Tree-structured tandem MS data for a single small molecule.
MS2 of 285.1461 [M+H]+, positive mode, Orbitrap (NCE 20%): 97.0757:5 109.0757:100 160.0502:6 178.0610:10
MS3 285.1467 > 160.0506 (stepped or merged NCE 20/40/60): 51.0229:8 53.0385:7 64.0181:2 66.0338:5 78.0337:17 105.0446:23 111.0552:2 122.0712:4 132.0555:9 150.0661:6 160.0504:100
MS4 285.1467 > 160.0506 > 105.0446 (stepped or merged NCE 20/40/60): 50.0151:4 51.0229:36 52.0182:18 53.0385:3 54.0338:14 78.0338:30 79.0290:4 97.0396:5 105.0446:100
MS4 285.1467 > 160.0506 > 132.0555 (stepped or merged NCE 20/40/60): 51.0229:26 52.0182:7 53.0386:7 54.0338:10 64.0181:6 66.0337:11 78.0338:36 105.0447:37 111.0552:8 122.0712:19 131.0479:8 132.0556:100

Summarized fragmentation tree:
C14H17N6O+ -(C6H11N3)-> C8H6N3O+ -(C2HNO)-> C6H5N2+
C14H17N6O+ -(C6H11N3)-> C8H6N3O+ -(CO)-> C7H6N3+
formula: C14H16N6O
smiles: Cc1ccn2ncc(C(=O)NCc3cnn(C)c3C)c2n1
